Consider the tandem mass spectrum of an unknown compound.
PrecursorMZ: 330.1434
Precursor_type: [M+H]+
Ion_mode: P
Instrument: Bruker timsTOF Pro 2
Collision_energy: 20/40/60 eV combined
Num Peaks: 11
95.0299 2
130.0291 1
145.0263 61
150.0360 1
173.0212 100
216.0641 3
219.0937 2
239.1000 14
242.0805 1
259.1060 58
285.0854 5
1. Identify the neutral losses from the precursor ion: C2H7N (dimethylamine or ethylamine) to 285.0854
2. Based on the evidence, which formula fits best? C15H18F3N3O2
3. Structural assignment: C(C)NC(=O)N1CCN(C(=O)c2ccccc2C(F)(F)F)CC1
